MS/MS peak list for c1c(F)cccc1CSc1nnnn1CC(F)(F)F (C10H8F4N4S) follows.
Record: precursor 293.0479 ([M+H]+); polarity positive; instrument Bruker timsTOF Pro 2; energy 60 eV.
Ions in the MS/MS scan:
83.0295 / 432; 89.0392 / 58; 109.0452 / 999
CCS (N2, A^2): 153.3
